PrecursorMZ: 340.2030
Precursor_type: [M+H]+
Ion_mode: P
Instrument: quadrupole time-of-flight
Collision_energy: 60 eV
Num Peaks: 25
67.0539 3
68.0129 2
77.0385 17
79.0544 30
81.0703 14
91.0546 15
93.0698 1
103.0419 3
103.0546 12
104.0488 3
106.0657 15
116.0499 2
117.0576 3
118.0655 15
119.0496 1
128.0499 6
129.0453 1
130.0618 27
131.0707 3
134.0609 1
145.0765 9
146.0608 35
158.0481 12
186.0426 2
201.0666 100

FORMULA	C20H25N3O2
SMILES	Cc1ccc(-n2[nH]c(C(=O)N3C(C)CC4CCCCC43)cc2=O)cc1
